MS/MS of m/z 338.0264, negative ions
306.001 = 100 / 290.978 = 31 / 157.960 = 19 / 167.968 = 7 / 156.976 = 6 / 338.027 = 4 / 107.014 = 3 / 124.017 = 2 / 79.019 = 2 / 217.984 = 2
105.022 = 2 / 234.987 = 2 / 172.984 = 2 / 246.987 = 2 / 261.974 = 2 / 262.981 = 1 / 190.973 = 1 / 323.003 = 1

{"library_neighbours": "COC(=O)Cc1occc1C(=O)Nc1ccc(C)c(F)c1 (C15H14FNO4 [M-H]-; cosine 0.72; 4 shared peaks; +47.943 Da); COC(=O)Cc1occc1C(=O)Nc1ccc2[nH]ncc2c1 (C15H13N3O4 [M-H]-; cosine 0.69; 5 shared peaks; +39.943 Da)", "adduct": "[M-H]-", "candidate_formulas": "C10H11F2N3O6S (0.0 ppm), C12H9N3O9 (-0.6 ppm), C15H14ClNO4S (+1.4 ppm); 107 CHNOPSFCl formulas within 10 ppm", "formula": "C15H14ClNO4S", "groups": "ester; amide; methoxy; thioether; benzene ring; furan; aryl chloride", "smiles": "COC(=O)Cc1occc1C(=O)Nc1ccc(SC)c(Cl)c1", "name": "methyl 2-(3-{[3-chloro-4-(methylsulfanyl)phenyl]carbamoyl}furan-2-yl)acetate", "instrument": "Bruker timsTOF Pro 2", "collision_energy": "stepped 20/40/60 eV", "ccs": "177.8"}
